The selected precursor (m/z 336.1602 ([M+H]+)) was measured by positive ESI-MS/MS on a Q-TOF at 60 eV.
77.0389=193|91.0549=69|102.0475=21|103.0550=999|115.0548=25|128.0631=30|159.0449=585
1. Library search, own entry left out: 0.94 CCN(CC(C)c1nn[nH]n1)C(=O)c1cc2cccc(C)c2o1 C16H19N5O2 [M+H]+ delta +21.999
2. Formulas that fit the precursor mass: C21H21NO3 (+2.3 ppm), C9H21F4N7S (+4.2 ppm), C11H19F6N5 (-4.6 ppm); 43 CHNOPSFCl formulas within 10 ppm
3. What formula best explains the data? C21H21NO3
4. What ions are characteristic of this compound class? 77.0389 = phenyl
5. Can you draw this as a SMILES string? Cc1cccc2cc(C(=O)N3CCC(CO)(c4ccccc4)C3)oc12
